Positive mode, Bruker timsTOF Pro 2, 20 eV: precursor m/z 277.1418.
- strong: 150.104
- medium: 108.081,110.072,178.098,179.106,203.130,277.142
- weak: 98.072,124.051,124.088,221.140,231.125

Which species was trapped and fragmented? [M+H]+. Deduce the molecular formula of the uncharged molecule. C12H16N6O2. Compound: 3-[4-(hydroxymethyl)-1H-1,2,3-triazol-1-yl]-1-(1-methyl-1H-pyrazol-3-yl)piperidin-2-one. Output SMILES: Cn1ccc(N2CCCC(n3cc(CO)nn3)C2=O)n1.
